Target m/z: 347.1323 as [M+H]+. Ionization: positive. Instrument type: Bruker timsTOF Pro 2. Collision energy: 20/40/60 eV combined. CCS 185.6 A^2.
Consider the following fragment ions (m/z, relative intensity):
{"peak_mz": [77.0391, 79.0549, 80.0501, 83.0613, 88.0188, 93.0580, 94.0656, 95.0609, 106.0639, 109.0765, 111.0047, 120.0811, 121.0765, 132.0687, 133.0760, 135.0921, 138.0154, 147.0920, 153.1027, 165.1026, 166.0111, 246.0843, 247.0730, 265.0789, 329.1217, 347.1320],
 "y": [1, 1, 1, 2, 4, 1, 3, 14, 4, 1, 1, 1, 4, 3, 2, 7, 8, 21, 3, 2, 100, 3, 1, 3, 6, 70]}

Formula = C17H16F2N4O2
Smiles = C(=O)(c1c(F)cc(C#N)cc1F)N1CC(CO)C(c2cnn(C)c2)C1
